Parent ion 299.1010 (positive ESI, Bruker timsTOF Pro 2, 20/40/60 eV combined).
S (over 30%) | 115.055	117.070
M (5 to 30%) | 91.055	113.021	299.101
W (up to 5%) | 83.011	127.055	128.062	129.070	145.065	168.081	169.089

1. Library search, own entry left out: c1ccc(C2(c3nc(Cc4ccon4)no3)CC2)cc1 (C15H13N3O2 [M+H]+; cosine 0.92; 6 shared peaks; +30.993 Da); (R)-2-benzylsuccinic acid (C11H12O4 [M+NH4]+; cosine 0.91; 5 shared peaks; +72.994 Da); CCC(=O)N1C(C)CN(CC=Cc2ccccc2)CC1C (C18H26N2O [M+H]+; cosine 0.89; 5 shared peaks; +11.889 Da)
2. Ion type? [M+H]+
3. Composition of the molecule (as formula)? C14H13F3N2O2
4. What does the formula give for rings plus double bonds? 8
5. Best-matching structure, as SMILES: FC(F)(F)COCc1noc(C2(c3ccccc3)CC2)n1
